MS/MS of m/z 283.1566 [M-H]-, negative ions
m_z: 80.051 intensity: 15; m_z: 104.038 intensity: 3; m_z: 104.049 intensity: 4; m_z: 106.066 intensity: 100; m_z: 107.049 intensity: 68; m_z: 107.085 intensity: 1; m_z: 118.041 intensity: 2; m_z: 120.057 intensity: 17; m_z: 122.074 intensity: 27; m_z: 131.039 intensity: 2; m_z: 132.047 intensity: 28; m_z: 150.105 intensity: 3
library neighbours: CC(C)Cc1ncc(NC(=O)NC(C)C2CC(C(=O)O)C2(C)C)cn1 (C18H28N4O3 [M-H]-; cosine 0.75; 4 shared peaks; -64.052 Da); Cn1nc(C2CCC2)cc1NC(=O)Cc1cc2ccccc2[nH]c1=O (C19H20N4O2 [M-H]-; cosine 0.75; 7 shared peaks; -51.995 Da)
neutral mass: 284.1637
formula: C16H20N4O
precursor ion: C16H19N4O-
smiles: n1c(C2CCC2)cc(NC(=O)Cc2ccc(C)nc2)n1C
instrument: Bruker timsTOF Pro 2
collision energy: 60 eV
ccs: 179.7
